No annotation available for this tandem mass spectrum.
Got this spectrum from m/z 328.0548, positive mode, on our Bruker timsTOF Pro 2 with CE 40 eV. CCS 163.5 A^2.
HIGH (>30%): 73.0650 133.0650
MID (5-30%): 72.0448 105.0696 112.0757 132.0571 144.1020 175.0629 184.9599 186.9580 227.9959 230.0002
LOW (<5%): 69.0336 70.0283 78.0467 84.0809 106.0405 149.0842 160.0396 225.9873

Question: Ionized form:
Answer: [M+H]+
Question: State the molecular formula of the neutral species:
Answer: C14H18BrNO3
Question: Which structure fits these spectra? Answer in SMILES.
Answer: CCC(OC)C(=O)N1CCOc2ccc(Br)cc2C1
